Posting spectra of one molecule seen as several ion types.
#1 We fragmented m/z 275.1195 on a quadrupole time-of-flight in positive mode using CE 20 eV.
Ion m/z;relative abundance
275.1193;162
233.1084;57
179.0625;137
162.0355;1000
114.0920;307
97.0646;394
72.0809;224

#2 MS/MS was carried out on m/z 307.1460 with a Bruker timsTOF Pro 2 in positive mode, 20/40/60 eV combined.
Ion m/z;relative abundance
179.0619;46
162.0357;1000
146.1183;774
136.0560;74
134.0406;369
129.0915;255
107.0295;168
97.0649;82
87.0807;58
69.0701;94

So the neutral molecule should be 306.1384 from 275.1195 as [M+H-CH3OH]+; 306.1387 from 307.1460 as [M+H]+.
{"formula": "C16H19FN2O3", "fragments": "from the [M+H]+ precursor, 162.0357 C9H5FNO+, 146.1183 C7H16NO2+, 134.0406 C8H5FN+, 129.0915 C7H13O2+, 69.0701 C5H9+", "smiles": "CCC(C)(CC(=O)OC)NC(=O)c1c[nH]c2cc(F)ccc12", "name": "methyl 3-[(6-fluoro-1H-indol-3-yl)formamido]-3-methylpentanoate"}
